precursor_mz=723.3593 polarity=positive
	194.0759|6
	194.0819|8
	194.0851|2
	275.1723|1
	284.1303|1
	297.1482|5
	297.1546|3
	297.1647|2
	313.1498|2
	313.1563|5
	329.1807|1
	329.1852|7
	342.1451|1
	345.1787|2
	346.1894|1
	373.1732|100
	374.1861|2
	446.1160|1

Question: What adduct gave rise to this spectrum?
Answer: [2M+Na]+
Question: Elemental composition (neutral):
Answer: C18H26N2O5
Question: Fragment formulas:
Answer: 373.1732 C18H26N2NaO5+, 194.0819 C10H12NO3+
Question: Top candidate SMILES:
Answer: COCC1(C(=O)O)CCCN1CC(=O)N(C)Cc1ccc(OC)cc1
Question: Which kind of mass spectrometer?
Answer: Bruker timsTOF Pro 2
Question: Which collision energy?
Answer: 20/40/60 eV combined
Question: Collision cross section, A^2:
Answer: 267.0
